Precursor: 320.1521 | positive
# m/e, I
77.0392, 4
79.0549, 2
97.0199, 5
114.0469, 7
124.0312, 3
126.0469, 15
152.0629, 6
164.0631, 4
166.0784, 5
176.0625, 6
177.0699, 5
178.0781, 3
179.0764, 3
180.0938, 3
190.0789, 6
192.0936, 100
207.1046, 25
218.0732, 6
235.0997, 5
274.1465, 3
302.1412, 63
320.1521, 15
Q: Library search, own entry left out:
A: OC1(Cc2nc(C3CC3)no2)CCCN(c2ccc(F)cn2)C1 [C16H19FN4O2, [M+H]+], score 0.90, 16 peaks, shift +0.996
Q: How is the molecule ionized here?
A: [M+H]+
Q: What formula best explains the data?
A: C15H18FN5O2
Q: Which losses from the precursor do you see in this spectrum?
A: H2O (water) to 302.1412
Q: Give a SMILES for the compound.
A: OC1(Cc2nc(C3CC3)no2)CCCN(c2ncc(F)cn2)C1
Q: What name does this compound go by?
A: 3-[(3-cyclopropyl-1,2,4-oxadiazol-5-yl)methyl]-1-(5-fluoropyrimidin-2-yl)piperidin-3-ol
Q: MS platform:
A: Bruker timsTOF Pro 2
Q: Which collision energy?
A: stepped 20/40/60 eV
Q: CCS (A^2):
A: 169.0
